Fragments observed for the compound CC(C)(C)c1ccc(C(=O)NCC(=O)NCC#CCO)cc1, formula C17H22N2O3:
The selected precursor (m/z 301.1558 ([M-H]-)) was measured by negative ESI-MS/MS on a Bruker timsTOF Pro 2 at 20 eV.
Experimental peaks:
176.1079 1.00 [C11H14NO-] | 301.1560 0.74 [C17H21N2O3-] | 216.1032 0.50 [C13H14NO2-] |
271.1451 0.25 [C16H19N2O2-] | 283.1448 0.21 [C17H19N2O2-] | 273.1626 0.16 [C16H21N2O2-] |
256.1337 0.10 [C16H18NO2-] | 94.0307 0.10 [C5H4NO-] | 172.1122 0.03 [C12H14N-] |
82.0294 0.03 [C4H4NO-] | 257.1279 0.03 [C15H17N2O2-] | 84.0457 0.02 [C4H6NO-]
